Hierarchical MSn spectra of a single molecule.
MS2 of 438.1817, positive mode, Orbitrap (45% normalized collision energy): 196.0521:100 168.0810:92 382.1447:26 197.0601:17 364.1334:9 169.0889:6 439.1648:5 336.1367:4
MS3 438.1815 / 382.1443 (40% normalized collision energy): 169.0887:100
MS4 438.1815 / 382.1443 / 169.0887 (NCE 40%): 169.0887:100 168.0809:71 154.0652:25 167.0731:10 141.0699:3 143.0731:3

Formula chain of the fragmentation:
C27H24N3O3+, minus C2H4N2 gives C25H20NO3+, minus C13H9O3 gives C12H11N+
Adduct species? [M+H]+
Identify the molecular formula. C27H23N3O3
Output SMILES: CN(Cc1cccc(-c2ccncc2)c1)C(=O)Oc1ccc(-c2ccc(C(N)=O)cc2)cc1
